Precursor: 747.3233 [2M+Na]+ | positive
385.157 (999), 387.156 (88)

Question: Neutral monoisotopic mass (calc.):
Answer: 362.1664
Question: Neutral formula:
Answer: C19H26N2O3S
Question: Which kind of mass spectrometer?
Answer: Bruker timsTOF Pro 2
Question: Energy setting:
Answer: 60 eV
Question: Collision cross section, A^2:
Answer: 274.2
